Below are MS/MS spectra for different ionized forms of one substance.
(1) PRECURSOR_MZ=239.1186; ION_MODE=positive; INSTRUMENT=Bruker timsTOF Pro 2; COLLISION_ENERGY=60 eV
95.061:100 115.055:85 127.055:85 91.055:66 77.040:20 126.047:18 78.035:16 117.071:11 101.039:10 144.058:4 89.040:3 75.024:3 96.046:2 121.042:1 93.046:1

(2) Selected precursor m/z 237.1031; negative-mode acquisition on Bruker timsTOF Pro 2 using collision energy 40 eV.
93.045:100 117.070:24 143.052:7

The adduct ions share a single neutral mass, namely 238.1113 from 239.1186 as [M+H]+, 238.1104 from 237.1031 as [M-H]-.
Formula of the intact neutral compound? C15H14N2O. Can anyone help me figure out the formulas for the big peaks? from the [M+H]+ precursor, 127.055 C10H7+; 115.055 C9H7+; 95.061 C5H7N2+; 91.055 C7H7+; 77.040 C6H5+. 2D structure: c1cnccc1NC(=O)C1CC1c1ccccc1.
